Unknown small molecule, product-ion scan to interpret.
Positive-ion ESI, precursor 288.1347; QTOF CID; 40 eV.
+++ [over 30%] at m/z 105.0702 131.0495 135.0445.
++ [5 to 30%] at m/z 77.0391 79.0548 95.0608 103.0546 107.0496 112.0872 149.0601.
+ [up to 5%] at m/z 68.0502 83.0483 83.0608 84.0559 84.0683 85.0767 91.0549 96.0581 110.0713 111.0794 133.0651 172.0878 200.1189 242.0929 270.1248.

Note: [M+H]+ assumed; M = 288.1347 - 1.0073 = 287.1274 Da.
Considering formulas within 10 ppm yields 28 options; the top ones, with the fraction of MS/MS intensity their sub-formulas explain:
C8H17N9OS -0.9 ppm, 99%
C15H17N3O3 +1.5 ppm, 100%
C9H18N7O2P +5.1 ppm, 100%
C8H14FN9O2 +6.9 ppm, 100%
Tied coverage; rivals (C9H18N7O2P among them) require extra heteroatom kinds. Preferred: C15H17N3O3, +1.5 ppm, RDBE 9.
Working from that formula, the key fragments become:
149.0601 C9H9O2+, loss of C6H9N3O
135.0445 C8H7O2+, loss of C7H11N3O
131.0495 C9H7O+, loss of C6H11N3O2
112.0872 C5H10N3+, loss of C10H8O3
105.0702 C8H9+, loss of C7H9N3O3
103.0546 C8H7+, loss of C7H11N3O3
95.0608 C5H7N2+, loss of C10H11NO3
Annotated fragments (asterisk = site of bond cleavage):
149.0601 *CCc1ccc(C(=O)O)cc1
135.0445 *Cc1ccc(C(=O)O)cc1
112.0872 *Nc1cnn(CC)c1
105.0702 *CCc1ccc(*)cc1
The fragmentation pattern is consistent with CCn1cc(NC(=O)CCc2ccc(C(=O)O)cc2)cn1, formula C15H17N3O3.
